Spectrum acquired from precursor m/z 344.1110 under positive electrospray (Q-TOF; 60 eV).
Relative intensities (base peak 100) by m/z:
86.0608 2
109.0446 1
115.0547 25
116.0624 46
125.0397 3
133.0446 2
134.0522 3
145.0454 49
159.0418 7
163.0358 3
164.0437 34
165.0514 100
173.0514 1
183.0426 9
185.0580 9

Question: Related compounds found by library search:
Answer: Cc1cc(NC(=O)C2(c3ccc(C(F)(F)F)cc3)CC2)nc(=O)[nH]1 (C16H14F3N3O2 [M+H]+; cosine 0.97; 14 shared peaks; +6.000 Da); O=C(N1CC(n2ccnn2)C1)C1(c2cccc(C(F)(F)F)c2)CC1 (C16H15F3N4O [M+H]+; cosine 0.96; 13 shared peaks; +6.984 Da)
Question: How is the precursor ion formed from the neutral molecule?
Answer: [M+H]+
Question: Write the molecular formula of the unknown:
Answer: C16H16F3NO4
Question: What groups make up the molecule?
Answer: carboxylic acid; amide; benzene ring; morpholine; trifluoromethyl
Question: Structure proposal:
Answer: O=C(O)C1CN(C(=O)C2(c3cccc(C(F)(F)F)c3)CC2)CCO1
